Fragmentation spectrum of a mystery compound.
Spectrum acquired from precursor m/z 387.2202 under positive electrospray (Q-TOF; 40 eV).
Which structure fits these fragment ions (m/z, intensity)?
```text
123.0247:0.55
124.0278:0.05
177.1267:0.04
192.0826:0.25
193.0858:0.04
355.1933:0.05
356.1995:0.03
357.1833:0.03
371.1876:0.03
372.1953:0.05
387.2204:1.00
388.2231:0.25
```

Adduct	[M+H]+
Neutral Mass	386.2118
Precursor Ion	C21H28FN4O2+
Neutral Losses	CH3 (a methyl radical) to 372.1953
Formula	C21H27FN4O2
Rdbe	10
Name	2-tert-butyl-4-[4-(4-fluorobenzoyl)piperazin-1-yl]-6-(methoxymethyl)pyrimidine
Smiles	n1c(COC)cc(N2CCN(C(=O)c3ccc(F)cc3)CC2)nc1C(C)(C)C
